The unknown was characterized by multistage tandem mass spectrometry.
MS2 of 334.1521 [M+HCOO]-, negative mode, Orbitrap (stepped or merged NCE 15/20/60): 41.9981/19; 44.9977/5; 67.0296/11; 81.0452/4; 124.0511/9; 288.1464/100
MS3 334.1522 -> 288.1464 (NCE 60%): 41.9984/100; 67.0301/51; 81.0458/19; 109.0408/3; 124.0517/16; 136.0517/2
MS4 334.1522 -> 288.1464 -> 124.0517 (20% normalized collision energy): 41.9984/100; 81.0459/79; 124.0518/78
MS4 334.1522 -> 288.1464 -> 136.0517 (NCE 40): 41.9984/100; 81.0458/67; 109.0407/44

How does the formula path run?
C15H20N5O4- -(CH2O2)-> C14H18N5O2- -(C9H12N2O)-> C5H6N3O-
C15H20N5O4- -(CH2O2)-> C14H18N5O2- -(C8H12N2O)-> C6H6N3O-
Q: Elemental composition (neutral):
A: C14H19N5O2
Q: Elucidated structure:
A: O=c1cc(C)nc(NC2CC(Cn3cccn3)CC2O)[nH]1
